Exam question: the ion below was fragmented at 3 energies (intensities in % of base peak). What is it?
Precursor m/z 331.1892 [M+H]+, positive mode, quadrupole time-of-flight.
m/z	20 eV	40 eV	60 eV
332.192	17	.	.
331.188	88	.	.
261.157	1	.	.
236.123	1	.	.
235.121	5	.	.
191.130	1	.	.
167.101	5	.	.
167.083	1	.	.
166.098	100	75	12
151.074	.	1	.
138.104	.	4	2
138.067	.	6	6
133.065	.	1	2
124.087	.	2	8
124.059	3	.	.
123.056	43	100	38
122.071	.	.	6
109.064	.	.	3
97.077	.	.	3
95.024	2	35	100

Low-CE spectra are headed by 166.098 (C8H12N3O+); high-CE spectra are headed by 95.024 (C4H3N2O+).
FORMULA: C16H22N6O2
SMILES: CCn1cc(C(=O)N2CCOC(c3ccnc(N(C)C)n3)C2)cn1
NAME: 4-[4-(1-ethyl-1H-pyrazole-4-carbonyl)morpholin-2-yl]-N,N-dimethylpyrimidin-2-amine
